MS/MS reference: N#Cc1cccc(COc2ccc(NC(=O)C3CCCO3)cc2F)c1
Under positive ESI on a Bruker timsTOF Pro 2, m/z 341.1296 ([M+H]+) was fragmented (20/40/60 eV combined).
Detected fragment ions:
over 30% at m/z 71.051 [C4H7O+]	116.050	243.093 [C14H12FN2O+]	341.131 [C19H18FN2O3+].
5 to 30% at m/z 89.040	127.043 [C6H6FNO+]	323.119 [C19H16FN2O2+].
up to 5% at m/z 207.070 [C11H10FNO2+].
